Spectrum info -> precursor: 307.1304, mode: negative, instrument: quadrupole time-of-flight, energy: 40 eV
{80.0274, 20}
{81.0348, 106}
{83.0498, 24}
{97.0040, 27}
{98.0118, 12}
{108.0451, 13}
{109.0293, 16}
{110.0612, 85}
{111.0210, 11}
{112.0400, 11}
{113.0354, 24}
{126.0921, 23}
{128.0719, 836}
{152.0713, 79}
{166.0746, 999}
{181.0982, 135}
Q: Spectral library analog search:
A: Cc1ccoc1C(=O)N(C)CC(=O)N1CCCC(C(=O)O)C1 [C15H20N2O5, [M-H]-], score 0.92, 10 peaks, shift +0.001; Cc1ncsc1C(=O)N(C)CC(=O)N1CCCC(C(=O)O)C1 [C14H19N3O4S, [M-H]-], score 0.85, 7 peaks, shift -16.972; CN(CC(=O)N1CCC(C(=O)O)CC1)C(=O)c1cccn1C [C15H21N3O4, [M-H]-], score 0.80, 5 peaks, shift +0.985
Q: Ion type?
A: [M-H]-
Q: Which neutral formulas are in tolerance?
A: C15H20N2O5 (+1.5 ppm), C18H25ClS (+3.7 ppm), C15H20F4O2 (-7.4 ppm); 32 CHNOPSFCl formulas within 10 ppm
Q: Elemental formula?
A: C15H20N2O5
Q: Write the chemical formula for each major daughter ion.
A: 181.0982 C9H13N2O2-; 166.0746 C8H10N2O2-; 128.0719 C6H10NO2-; 110.0612 C6H8NO-; 81.0348 C5H5O-
Q: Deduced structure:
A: Cc1ccc(C(=O)N(C)CC(=O)N2CCCC(C(=O)O)C2)o1
Q: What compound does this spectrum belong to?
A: 1-{2-[N-methyl-1-(5-methylfuran-2-yl)formamido]acetyl}piperidine-3-carboxylic acid
